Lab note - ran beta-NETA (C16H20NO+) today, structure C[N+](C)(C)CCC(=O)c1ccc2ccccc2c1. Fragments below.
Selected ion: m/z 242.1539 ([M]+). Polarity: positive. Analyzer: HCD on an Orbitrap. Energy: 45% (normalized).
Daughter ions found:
145.0648[9] 153.0699[4] 155.0492[100] 155.0856[2] 183.0808[13]
